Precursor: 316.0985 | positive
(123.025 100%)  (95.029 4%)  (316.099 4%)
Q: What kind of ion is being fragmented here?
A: [M+H]+
Q: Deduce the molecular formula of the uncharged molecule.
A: C17H14FNO4
Q: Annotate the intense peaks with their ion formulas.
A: 123.025 C7H4FO+, 95.029 C6H4F+
Q: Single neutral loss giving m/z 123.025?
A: C10H11NO3
Q: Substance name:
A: methyl 4-(3-fluorobenzoyl)-3,4-dihydro-2H-1,4-benzoxazine-2-carboxylate
Q: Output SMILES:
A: COC(=O)C1CN(C(=O)c2cccc(F)c2)c2ccccc2O1
Q: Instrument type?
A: Bruker timsTOF Pro 2
Q: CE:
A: 20 eV
Q: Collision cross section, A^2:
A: 163.8
